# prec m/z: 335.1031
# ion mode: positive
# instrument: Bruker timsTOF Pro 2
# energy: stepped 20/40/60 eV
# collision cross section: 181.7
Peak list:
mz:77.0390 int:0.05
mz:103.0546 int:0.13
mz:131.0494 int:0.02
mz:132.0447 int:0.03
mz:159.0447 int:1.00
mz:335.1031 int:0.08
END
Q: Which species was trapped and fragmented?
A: [M+H-H2O]+
Q: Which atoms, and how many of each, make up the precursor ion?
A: C19H15N2O4+
Q: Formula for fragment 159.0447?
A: C10H7O2+
Q: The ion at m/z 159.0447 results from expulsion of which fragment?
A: C9H8N2O2
Q: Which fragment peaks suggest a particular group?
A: 77.0390 = phenyl
Q: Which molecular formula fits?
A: C19H16N2O5
Q: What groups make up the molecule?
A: ester; amide; benzene ring; furan
Q: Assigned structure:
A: Cc1c(C(=O)OCC(=O)Nc2ccccc2C(N)=O)oc2ccccc12
